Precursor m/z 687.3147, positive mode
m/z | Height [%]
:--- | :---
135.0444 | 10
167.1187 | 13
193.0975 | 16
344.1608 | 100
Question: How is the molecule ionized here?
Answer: [2M+H]+
Question: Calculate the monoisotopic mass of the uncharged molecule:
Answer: 343.1532
Question: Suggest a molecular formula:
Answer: C18H21N3O4
Question: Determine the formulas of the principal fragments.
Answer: 344.1608 C18H22N3O4+, 193.0975 C10H13N2O2+, 167.1187 C9H15N2O+
Question: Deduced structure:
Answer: Cn1ccnc1C1OCCCC1C(=O)NCc1ccc2c(c1)OCO2
Question: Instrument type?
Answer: Bruker timsTOF Pro 2
Question: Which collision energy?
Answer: stepped 20/40/60 eV
Question: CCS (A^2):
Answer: 236.5
